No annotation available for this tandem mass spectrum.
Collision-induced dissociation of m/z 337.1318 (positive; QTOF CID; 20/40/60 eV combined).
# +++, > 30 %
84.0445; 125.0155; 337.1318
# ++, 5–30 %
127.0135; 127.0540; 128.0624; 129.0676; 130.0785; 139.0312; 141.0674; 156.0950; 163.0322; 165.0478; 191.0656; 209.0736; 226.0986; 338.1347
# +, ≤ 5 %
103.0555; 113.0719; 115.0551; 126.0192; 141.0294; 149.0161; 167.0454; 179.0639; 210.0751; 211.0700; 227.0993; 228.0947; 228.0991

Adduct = [M+H]+
Precursor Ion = C17H22ClN2O3+
Formula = C17H21ClN2O3
Smiles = O=C1CCC(C(=O)NCC2(c3ccccc3Cl)CCOCC2)N1
Name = N-{[4-(2-chlorophenyl)oxan-4-yl]methyl}-5-oxopyrrolidine-2-carboxamide
